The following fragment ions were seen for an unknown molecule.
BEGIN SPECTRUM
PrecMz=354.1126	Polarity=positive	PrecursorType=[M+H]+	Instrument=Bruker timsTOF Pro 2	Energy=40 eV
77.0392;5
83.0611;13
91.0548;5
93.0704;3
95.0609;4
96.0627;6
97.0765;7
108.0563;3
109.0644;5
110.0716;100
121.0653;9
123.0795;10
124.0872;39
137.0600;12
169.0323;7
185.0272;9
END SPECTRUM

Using [M+H]+, the arithmetic 354.1126 - 1.0073 gives 353.1053 Da for M.
Elemental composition C15H19N3O5S (+2.2 ppm, RDBE 8), picked from 94 formulas within 10 ppm.
Diagnostic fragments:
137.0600 C8H9O2+, loss of C7H11N3O3S
124.0872 C6H10N3+, loss of C9H10O5S
123.0795 C8H11O+, loss of C7H9N3O4S
110.0716 C5H8N3+, loss of C10H12O5S
83.0611 C4H7N2+, loss of C11H13NO5S
Output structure C(C)N(c1cnn(C)c1)S(=O)(=O)c1ccc(OC)c(CC(=O)O)c1, formula C15H19N3O5S.
